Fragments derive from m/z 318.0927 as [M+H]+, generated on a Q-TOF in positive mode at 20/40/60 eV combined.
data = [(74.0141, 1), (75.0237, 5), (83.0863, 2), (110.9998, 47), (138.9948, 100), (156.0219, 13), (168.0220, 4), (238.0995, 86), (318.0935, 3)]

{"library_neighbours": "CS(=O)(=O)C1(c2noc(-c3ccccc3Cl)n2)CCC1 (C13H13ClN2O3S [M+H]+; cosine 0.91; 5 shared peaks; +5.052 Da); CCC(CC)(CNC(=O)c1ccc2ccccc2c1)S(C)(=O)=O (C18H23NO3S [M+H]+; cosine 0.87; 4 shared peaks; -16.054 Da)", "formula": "C14H20ClNO3S", "fragments": "238.0995 C13H17ClNO+; 168.0220 C8H7ClNO+; 156.0219 C7H7ClNO+; 138.9948 C7H4ClO+; 110.9998 C6H4Cl+; 75.0237 C6H3+", "rdbe": "5", "smiles": "CCC(CC)(CNC(=O)c1cccc(Cl)c1)S(C)(=O)=O", "name": "3-chloro-N-(2-ethyl-2-methanesulfonylbutyl)benzamide"}
